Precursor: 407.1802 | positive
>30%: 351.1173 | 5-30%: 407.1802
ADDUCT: [M+H]+
CANDIDATE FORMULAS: C19H21F3N6O (+0.1 ppm), C18H28F2N2O4S (-2.1 ppm), C16H31ClN6S2 (-2.7 ppm), C11H28FN6O7P (-2.9 ppm); 68 CHNOPSFCl formulas within 5 ppm
FORMULA: C19H21F3N6O
FRAGMENTS: 351.1173 C15H14F3N6O+
SMILES: Cc1cc(C)n(-c2ccc(NC(=O)c3cnn(C(C)(C)C)c3C(F)(F)F)cn2)n1
INSTRUMENT: Orbitrap ID-X
COLLISION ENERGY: 20% (normalized)
